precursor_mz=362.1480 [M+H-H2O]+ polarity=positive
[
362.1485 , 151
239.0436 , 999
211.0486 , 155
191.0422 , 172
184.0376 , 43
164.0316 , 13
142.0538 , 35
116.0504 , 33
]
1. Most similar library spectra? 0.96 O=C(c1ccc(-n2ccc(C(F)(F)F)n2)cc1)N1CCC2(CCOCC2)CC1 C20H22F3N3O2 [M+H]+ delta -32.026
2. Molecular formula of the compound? C19H20F3N3O2
3. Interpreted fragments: 239.0436 C11H6F3N2O+; 211.0486 C10H6F3N2+
4. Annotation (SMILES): O=C(c1ccc(-n2ccc(C(F)(F)F)n2)cc1)N1CCCC(O)(C2CC2)C1
5. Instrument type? Bruker timsTOF Pro 2
6. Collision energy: stepped 20/40/60 eV
7. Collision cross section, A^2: 192.5
